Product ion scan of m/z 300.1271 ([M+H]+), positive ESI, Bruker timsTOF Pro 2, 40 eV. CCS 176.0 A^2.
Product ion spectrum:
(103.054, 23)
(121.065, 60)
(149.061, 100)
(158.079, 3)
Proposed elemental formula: C14H21NO4S
Structure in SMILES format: Cc1cc(CNS(=O)(=O)CC(C)(C)C)ccc1C(=O)O
